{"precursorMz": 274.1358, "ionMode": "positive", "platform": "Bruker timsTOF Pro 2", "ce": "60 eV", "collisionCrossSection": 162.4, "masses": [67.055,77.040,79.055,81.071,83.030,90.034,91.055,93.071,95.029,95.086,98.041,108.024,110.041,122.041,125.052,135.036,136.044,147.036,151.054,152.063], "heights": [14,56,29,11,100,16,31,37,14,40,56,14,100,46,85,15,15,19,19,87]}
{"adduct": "[M+H]+", "neutral_mass": "273.1277", "precursor_ion": "C15H17FN3O+", "fragments": "152.063 C7H7FN3+; 95.086 C7H11+; 90.034 C6H4N+", "formula": "C15H16FN3O", "rdbe": "9", "groups": "amide; benzene ring; pyrazole; aryl fluoride", "smiles": "O=C(Nc1n[nH]c2cc(F)ccc12)C(C1CC1)C1CC1"}
